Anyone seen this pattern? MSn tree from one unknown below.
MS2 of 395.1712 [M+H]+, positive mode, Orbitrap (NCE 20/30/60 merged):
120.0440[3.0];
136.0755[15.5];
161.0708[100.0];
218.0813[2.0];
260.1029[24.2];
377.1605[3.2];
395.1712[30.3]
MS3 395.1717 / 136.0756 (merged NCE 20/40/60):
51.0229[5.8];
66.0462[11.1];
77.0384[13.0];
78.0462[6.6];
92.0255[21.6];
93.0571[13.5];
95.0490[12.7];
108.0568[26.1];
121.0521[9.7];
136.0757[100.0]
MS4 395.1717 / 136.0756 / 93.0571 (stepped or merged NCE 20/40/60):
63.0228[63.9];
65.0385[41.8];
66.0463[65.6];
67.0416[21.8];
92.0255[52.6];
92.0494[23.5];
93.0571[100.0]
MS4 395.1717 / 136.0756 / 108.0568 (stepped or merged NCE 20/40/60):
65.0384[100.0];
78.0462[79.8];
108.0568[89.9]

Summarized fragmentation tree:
C21H23N4O4+, minus C13H13N3O3 gives C8H10NO+, minus C2H3O gives C6H7N+
C21H23N4O4+, minus C13H13N3O3 gives C8H10NO+, minus CH2N gives C7H8O+
Q: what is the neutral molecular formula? C21H22N4O4. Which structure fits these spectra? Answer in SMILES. COc1cccc(N2CC(C(=O)NCc3cc(-c4ccco4)n(C)n3)CC2=O)c1.
